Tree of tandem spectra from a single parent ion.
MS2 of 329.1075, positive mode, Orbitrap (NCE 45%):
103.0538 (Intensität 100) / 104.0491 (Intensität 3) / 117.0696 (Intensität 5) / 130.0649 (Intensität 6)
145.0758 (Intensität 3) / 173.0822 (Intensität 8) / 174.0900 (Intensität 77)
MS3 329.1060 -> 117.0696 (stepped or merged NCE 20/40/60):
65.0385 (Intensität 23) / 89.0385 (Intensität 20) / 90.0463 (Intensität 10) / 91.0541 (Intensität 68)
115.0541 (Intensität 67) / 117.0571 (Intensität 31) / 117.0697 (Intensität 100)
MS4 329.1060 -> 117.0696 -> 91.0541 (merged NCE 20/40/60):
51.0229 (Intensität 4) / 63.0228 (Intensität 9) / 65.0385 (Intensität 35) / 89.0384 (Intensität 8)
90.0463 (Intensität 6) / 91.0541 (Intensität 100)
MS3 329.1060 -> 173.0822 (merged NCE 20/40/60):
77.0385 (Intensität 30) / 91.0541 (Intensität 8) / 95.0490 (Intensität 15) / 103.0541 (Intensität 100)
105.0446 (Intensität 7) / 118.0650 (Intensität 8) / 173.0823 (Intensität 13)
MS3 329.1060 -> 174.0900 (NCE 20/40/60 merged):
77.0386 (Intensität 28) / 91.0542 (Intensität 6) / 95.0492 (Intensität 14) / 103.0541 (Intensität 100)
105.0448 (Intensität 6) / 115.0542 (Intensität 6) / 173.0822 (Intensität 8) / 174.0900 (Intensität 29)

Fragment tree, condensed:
C16H17N4O2S+ -(C7H8O2S)-> C9H9N4+
C16H17N4O2S+ -(C7H7O2S)-> C9H10N4+
adduct	[M+H]+
formula	C16H16N4O2S
smiles	Cc1ccc(S(=O)(=O)Nn2nnc(-c3ccccc3)c2C)cc1
name	4-methyl-N-(5-methyl-4-phenyl-1H-1,2,3-triazol-1-yl)benzenesulfonamide
